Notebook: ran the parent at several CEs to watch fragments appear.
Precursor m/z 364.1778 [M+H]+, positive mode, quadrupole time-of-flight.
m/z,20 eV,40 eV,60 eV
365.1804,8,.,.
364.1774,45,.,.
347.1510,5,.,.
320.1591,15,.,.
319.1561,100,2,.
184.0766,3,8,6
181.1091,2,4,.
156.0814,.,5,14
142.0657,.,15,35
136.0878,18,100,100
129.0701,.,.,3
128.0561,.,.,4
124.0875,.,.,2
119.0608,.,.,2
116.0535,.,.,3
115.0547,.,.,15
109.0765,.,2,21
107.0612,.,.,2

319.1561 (C19H19N4O+) rules the low-energy spectrum, and 136.0878 (C7H10N3+) rules the high-energy one.
Question: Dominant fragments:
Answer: 319.1561 C19H19N4O+; 156.0814 C11H10N+; 142.0657 C10H8N+; 136.0878 C7H10N3+; 109.0765 C6H9N2+
Question: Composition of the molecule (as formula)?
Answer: C20H21N5O2
Question: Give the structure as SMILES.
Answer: Cn1ncc2c1CCN(C(=O)CCc1cncc3ccccc13)C2C(N)=O
